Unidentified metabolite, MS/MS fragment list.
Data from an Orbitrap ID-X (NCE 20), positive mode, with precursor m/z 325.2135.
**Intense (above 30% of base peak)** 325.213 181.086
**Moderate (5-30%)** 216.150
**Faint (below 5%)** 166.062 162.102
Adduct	[M+H]+
Formula	C18H24N6
Groups	piperidine, pyrimidine
Smiles	Cc1cc(NC2CCN(c3ncnc4c3CCCC4)CC2)ncn1
